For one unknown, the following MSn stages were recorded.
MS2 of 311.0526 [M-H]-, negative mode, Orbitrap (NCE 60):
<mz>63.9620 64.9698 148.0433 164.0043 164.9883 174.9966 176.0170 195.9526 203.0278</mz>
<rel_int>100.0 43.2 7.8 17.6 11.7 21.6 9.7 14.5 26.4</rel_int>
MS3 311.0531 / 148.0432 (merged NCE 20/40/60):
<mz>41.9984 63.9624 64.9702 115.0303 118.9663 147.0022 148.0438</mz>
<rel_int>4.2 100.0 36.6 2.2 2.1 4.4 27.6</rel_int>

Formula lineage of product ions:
C13H15N2O3S2-, minus C8H5NOS gives C5H10NO2S-
Formula: C13H16N2O3S2
Smiles: Cn1c(=O)sc2cc(S(=O)(=O)NC3CCCC3)ccc21
Name: N-cyclopentyl-3-methyl-2-oxo-2,3-dihydro-1,3-benzothiazole-6-sulfonamide
